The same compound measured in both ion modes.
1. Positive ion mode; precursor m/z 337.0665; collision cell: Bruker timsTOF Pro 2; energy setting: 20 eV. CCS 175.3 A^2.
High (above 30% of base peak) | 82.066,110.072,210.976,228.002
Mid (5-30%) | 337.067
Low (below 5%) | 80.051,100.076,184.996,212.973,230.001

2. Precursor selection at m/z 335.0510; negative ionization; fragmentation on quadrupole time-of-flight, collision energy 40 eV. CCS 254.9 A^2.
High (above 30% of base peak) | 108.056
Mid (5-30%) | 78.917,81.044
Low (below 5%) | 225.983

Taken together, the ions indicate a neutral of 336.0592 from 337.0665 as [M+H]+; 336.0583 from 335.0510 as [M-H]-.
Question: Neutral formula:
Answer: C14H17BrN4O
Question: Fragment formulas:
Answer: from the [M+H]+ precursor, 228.002 C9H11BrNO+; 210.976 C9H8BrO+; 110.072 C5H8N3+
Question: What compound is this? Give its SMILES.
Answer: CCc1ccc(Br)cc1C(=O)NC(C)(C)c1c[nH]nn1
Question: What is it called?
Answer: 5-bromo-2-ethyl-N-[2-(1H-1,2,3-triazol-4-yl)propan-2-yl]benzamide
